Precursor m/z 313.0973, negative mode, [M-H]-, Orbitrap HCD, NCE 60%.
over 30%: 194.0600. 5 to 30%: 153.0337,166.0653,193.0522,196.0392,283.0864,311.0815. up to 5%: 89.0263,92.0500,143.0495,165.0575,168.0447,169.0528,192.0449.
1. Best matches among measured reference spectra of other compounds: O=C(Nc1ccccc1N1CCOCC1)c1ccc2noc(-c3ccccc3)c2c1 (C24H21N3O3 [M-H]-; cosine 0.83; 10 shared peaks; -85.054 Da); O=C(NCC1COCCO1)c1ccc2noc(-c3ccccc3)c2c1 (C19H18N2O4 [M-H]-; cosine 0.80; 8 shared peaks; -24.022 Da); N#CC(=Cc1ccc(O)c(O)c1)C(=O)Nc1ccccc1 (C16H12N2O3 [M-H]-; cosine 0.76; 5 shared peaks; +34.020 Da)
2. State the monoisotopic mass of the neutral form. 314.1055
3. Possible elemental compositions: C10H20FN2O6P (+0.9 ppm), C13H11FN8O (+1.9 ppm), C20H14N2O2 (-3.0 ppm), C11H16FN6O2P (-3.4 ppm), C14H19ClN2O4 (+4.0 ppm); 27 CHNOPSFCl formulas within 5 ppm
4. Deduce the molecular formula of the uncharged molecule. C20H14N2O2
5. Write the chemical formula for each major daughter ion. 194.0600 C13H8NO-; 193.0522 C13H7NO-; 166.0653 C12H8N-
6. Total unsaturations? 15
7. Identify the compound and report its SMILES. c1cccc(-c2onc3ccc(C(=O)Nc4ccccc4)cc23)c1
